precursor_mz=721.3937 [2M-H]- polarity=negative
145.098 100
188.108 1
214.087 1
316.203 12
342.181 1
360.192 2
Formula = C19H27N3O4
Fragments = 316.203 C18H26N3O2-, 145.098 C6H13N2O2-
Groups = carboxylic acid, amide, lactam, tertiary amine, benzene ring
Name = 2-{N-[2-(dimethylamino)ethyl]-1-[1-(3,4-dimethylphenyl)-2-oxopyrrolidin-3-yl]formamido}acetic acid
Smiles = Cc1ccc(N2CCC(C(=O)N(CCN(C)C)CC(=O)O)C2=O)cc1C
Instrument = Bruker timsTOF Pro 2
Collision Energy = 60 eV
Ccs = 272.7
